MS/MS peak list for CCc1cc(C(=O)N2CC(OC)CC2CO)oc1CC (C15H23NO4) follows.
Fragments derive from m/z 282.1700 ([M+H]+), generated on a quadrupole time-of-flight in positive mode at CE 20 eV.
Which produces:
82.065/6 <C5H8N+>|114.092/48 <C6H12NO+>|151.076/100 <C9H11O2+>|250.144/5 <C14H20NO3+>|264.160/4 <C15H22NO3+>|282.171/79 <C15H24NO4+>
Ion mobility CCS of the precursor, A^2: 167.3
